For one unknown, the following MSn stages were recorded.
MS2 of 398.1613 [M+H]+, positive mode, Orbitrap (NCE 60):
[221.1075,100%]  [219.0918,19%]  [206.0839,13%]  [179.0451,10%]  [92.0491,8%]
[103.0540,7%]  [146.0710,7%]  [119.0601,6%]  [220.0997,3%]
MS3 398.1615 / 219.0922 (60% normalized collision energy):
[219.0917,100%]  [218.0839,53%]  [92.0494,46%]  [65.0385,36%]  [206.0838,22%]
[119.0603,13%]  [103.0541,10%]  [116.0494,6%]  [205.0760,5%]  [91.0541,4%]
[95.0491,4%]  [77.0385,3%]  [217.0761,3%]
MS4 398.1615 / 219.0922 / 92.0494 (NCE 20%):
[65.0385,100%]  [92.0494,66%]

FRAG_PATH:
C23H20N5O2+, minus C8H9N3O2 gives C15H11N2+
1. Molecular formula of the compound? C23H19N5O2
2. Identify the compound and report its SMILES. O=C(NC(Cc1ccccc1)c1nc2ccccc2[nH]1)c1cc(-c2ccco2)[nH]n1
